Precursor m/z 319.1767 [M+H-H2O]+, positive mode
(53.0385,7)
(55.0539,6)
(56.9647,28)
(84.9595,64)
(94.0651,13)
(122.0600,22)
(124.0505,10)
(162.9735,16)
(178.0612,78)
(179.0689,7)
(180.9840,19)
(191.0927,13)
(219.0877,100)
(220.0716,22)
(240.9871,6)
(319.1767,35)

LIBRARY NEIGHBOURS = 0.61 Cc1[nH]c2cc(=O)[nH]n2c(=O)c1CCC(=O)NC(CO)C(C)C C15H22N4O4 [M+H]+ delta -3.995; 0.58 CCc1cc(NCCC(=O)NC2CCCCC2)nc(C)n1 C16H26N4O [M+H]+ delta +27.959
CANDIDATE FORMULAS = C16H24N4O4 (+0.7 ppm), C16H30ClFN2S (-0.7 ppm), C14H26F2N4OS (+1.3 ppm), C13H25FN4O5 (-2.7 ppm), C10H25N8O3P (+3.8 ppm); 16 CHNOPSFCl formulas within 5 ppm
FORMULA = C16H24N4O4
FRAGMENTS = 220.0716 C10H10N3O3+, 219.0877 C10H11N4O2+, 191.0927 C9H11N4O+, 178.0612 C8H8N3O2+, 122.0600 C7H8NO+
SMILES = CCC(C)C(CO)NC(=O)CCc1c(C)[nH]c2cc(=O)[nH]n2c1=O
INSTRUMENT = Orbitrap ID-X, MSn scans merged into one pseudo-MS2
COLLISION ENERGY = stepped or merged NCE 20/30/40/60
